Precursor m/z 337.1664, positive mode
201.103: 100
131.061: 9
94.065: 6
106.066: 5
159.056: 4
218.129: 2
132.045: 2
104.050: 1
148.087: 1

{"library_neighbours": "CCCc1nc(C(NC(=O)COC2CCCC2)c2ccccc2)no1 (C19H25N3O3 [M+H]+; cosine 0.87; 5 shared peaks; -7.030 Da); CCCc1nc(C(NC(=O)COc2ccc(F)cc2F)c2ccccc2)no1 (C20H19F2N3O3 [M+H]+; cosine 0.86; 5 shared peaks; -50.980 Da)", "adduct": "[M+H]+", "neutral_mass": "336.1586", "candidate_formulas": "C11H22ClFN8O (+0.6 ppm), C19H20N4O2 (+1.5 ppm), C16H24ClF3N2 (+3.3 ppm), C17H30Cl2O2 (-9.4 ppm); 44 CHNOPSFCl formulas within 10 ppm", "formula": "C19H20N4O2", "smiles": "CCCc1nc(C(NC(=O)Nc2ccccc2)c2ccccc2)no1", "instrument": "Bruker timsTOF Pro 2", "collision_energy": "20 eV", "ccs": "180.6"}
